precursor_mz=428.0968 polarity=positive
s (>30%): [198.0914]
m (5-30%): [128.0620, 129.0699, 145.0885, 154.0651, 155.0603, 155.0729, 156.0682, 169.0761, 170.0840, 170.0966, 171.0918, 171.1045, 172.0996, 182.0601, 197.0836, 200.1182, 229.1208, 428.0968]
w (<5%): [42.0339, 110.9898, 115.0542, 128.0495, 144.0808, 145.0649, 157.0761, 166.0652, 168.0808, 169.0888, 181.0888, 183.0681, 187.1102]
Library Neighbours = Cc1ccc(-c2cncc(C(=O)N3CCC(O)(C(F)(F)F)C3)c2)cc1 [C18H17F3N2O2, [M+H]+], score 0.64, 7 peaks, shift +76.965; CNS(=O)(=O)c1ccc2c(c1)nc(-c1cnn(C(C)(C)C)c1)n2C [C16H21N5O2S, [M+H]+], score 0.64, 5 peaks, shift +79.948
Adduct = [M+H]+
Neutral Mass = 427.0895
Formula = C21H22BrN3O2
Name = 2-(4-bromo-2,6-dimethylphenoxy)-N'-[(E)-(1,2-dimethyl-1H-indol-3-yl)methylidene]acetohydrazide
Smiles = Cc1cc(Br)cc(C)c1OCC(=O)NN=Cc1c(C)n(C)c2ccccc12
Instrument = Orbitrap ID-X, MSn scans merged into one pseudo-MS2
Collision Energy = NCE 20/30/40/60 merged
